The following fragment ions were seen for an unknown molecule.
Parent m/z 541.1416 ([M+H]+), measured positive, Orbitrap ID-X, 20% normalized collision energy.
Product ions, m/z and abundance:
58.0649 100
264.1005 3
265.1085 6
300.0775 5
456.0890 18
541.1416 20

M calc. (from [M+H]+): 541.1416 - 1.0073 = 540.1343 Da
Mass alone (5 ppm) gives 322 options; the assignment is C25H25ClN6O4S, error -0.6 ppm, RDBE 16.
MS2 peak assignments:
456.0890 C21H19ClN5O3S+, loss of C4H7NO
265.1085 C15H13N4O+, loss of C10H13ClN2O3S
58.0649 C3H8N+, loss of C22H18ClN5O4S
Substructure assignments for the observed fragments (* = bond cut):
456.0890 *Nc1cccc(S(=O)(=O)Nc2nc3ccccc3nc2Nc2cc(OC)ccc2Cl)c1
265.1085 *Nc1nc2ccccc2nc1Nc1cc(OC)ccc1*
58.0649 *C(C)(C)N
Spectrum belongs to Pilaralisib (C25H25ClN6O4S); structure given as c1(S(=O)(=O)Nc2nc3ccccc3nc2Nc2cc(OC)ccc2Cl)cccc(NC(=O)C(C)(C)N)c1.
